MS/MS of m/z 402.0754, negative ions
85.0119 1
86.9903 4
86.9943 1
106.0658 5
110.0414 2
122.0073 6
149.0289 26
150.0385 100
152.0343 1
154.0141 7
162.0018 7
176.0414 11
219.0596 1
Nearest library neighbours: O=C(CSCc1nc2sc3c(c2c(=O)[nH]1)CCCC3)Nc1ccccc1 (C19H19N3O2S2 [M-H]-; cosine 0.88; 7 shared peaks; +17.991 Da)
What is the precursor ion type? [M-H]-
Monoisotopic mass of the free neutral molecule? 403.0824
What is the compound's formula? C19H18FN3O2S2
What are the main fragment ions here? 176.0414 C9H8N2S-, 162.0018 C8H4NOS-, 154.0141 C7H5FNS-, 150.0385 C8H8NS-, 106.0658 C7H8N-
Give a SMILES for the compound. s1c2c(c3c(=O)[nH]c(CSCC(=O)Nc4ccc(F)cc4)nc13)CCCC2
Instrument: Bruker timsTOF Pro 2
Which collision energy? 60 eV
Collision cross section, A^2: 195.6
